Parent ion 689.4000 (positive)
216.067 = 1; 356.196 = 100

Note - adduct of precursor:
[2M+Na]+
What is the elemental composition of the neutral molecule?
C18H27N3O3
Which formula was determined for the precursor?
C36H54N6NaO6+
How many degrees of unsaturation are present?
7
Molecular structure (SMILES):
COc1ccc(OCCNC(=O)N2CCC(N3CCCC3)C2)cc1
Instrument:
Bruker timsTOF Pro 2
CE:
20/40/60 eV combined
CCS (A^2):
265.1
